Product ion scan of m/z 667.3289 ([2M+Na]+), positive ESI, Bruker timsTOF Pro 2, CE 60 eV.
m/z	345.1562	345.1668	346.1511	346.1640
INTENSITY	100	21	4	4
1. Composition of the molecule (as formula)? C17H23FN2O3
2. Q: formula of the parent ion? C34H46F2N4NaO6+
3. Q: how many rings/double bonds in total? 7
